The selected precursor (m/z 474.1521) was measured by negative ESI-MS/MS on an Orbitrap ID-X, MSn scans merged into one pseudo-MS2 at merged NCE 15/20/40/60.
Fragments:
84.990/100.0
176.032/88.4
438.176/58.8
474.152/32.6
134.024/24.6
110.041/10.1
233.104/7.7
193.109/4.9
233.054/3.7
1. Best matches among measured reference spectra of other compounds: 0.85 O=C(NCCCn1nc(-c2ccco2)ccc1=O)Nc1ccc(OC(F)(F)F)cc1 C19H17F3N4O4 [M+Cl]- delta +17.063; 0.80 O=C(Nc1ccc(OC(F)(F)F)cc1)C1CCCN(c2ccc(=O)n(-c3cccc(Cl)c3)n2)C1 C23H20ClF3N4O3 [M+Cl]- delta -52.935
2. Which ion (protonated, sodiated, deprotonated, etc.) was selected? [M+Cl]-
3. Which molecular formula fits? C20H24F3N5O3
4. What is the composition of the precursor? C20H24ClF3N5O3-
5. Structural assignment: Cn1nc(C2CCN(CC(=O)Nc3ccc(OC(F)(F)F)cc3)CC2)n(C2CC2)c1=O
